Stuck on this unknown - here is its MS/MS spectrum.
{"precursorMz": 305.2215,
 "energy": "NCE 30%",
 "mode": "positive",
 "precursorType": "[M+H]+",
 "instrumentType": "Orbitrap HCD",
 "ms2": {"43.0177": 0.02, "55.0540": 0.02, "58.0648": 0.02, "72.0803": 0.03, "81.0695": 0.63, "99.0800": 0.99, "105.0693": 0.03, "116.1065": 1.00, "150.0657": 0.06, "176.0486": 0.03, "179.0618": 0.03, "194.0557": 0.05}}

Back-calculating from [M+H]+, 305.2215 - 1.0073 yields a neutral mass of 304.2142 Da.
For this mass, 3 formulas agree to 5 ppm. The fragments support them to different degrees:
C13H29ClN6 0.0 ppm, 26%
C11H25FN8O +2.3 ppm, 93%
C18H28N2O2 -2.8 ppm, 94%
Fragment-based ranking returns C18H28N2O2; error = -2.8 ppm, RDBE = 6.
Diagnostic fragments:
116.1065 C6H14NO+, loss of C12H15NO
99.0800 C6H11O+, loss of C12H18N2O
81.0695 C6H9+, loss of C12H20N2O2
Our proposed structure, Cc1ccccc1C(C)(C)CNC(=O)NC1CCCOCC1, matches the formula C18H28N2O2.
